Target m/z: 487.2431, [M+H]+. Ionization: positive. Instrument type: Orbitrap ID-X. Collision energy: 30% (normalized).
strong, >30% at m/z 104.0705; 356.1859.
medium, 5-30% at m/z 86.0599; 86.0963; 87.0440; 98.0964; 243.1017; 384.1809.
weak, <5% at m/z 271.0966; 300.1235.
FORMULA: C26H34N2O7
SMILES: Cc1c(OCC(=O)NC(CC(C)C)C(=O)NCCCC(=O)O)ccc2c3c(c(=O)oc12)CCCC3
NAME: EiM07-17383
